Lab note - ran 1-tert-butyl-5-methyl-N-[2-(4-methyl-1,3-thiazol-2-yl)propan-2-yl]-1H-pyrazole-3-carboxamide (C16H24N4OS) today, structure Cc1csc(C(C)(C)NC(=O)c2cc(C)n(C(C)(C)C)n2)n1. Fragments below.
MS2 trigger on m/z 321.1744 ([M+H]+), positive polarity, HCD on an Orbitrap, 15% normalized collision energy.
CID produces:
strong (>30%): 140.0524 321.1739
medium (5-30%): 126.0658 182.1285
